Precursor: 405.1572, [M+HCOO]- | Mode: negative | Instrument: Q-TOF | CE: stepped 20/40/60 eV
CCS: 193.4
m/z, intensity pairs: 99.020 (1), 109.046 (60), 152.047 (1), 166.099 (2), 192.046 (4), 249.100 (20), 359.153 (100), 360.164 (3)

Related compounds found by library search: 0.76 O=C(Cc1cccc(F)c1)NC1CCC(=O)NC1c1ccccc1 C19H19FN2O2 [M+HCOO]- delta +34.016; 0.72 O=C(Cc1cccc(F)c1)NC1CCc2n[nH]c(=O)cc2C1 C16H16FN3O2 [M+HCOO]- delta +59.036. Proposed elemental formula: C18H21FN4O3. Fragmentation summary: 359.153 C18H20FN4O3-, 249.100 C11H13N4O3-, 192.046 C10H7FNO2-, 109.046 C7H6F-. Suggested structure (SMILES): C(C(=O)NCC(=O)N1CCC(c2nc(C)no2)CC1)c1cccc(F)c1.
